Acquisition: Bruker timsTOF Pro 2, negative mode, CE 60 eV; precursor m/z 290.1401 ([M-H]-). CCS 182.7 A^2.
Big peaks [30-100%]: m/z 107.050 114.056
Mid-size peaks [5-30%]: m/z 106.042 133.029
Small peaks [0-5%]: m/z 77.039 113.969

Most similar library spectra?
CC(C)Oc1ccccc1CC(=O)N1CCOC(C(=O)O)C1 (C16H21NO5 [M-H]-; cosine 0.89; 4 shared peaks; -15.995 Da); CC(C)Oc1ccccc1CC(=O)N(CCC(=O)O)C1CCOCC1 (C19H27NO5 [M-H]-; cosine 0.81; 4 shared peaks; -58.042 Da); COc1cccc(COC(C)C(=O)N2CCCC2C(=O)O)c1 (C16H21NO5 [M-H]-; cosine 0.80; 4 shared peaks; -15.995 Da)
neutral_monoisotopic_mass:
291.1471
Give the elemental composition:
C16H21NO4
Structure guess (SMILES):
CC(C)Oc1ccccc1CC(=O)N1CCC(C(=O)O)C1
